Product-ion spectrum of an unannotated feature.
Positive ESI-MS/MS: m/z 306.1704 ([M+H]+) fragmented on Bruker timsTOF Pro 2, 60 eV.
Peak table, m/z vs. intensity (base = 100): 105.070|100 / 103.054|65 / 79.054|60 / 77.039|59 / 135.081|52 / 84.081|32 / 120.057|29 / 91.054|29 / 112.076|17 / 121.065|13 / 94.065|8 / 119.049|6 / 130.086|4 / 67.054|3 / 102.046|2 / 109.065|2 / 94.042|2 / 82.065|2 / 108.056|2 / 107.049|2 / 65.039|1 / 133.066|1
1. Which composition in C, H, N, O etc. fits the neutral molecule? C17H23NO4
2. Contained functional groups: carboxylic acid, amide, methoxy, benzene ring, piperidine
3. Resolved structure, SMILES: COc1cccc(C(C)CC(=O)N2CCC(C(=O)O)CC2)c1
